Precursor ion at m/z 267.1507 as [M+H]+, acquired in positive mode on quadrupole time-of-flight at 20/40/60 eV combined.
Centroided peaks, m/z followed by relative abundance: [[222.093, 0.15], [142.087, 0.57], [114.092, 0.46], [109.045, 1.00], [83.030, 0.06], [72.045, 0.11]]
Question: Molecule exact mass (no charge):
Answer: 266.1431
Question: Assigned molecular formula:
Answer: C14H19FN2O2
Question: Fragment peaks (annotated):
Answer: 142.087 C7H12NO2+; 114.092 C6H12NO+; 109.045 C7H6F+
Question: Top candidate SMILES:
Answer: Fc1ccc(CNC(=O)CCCC(=O)N(C)C)cc1
